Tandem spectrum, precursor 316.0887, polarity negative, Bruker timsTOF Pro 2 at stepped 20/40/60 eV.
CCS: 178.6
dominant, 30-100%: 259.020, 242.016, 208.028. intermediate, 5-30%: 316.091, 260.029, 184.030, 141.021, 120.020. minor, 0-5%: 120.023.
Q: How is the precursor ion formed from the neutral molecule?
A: [M-H]-
Q: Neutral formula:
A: C13H20ClN3O2S
Q: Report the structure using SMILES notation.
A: CC(C)(C)S(=O)CCNC(=O)c1[nH]nc(C2CC2)c1Cl
